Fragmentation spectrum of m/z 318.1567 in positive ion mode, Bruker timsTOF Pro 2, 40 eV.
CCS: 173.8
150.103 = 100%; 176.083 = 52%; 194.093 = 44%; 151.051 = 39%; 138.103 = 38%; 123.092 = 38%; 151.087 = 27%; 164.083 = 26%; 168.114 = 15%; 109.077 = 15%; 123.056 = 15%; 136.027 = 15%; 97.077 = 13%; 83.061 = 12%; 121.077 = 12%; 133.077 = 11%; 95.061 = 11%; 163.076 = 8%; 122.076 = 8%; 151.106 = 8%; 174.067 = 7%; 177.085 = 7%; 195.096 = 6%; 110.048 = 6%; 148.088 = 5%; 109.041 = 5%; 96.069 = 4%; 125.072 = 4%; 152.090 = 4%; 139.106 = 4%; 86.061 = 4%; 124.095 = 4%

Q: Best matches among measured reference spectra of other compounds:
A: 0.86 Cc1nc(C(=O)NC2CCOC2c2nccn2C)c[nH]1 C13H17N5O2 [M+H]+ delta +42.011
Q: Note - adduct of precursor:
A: [M+H]+
Q: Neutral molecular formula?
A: C15H19N5O3
Q: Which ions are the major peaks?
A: 194.093 C9H12N3O2+; 176.083 C9H10N3O+; 164.083 C8H10N3O+; 151.087 C8H11N2O+; 151.051 C7H7N2O2+; 150.103 C8H12N3+; 138.103 C7H12N3+; 123.092 C7H11N2+
Q: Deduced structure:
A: COc1ncccc1NC(=O)NC1CCOC1c1nccn1C
